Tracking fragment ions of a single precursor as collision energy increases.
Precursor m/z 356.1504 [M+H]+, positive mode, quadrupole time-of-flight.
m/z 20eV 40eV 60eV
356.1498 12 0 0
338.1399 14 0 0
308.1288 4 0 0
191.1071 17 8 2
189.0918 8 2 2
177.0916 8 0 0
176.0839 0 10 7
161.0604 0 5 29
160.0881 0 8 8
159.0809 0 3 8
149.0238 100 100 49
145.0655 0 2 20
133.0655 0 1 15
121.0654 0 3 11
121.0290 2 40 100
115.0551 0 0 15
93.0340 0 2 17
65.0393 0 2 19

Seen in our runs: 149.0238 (C8H5O3+) tops the low-energy scan, 121.0290 (C7H5O2+) tops the high-energy scan.
What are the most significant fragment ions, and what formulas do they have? 338.1399 C20H20NO4+; 191.1071 C12H15O2+; 161.0604 C10H9O2+; 149.0238 C8H5O3+; 145.0655 C10H9O+; 133.0655 C9H9O+; 121.0654 C8H9O+; 121.0290 C7H5O2+
Candidate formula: C20H21NO5
Substance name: 3-{3-[(3,5-dimethoxyphenyl)methyl]azetidine-1-carbonyl}benzoic acid
Inferred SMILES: N1(C(=O)c2cccc(C(=O)O)c2)CC(Cc2cc(OC)cc(OC)c2)C1
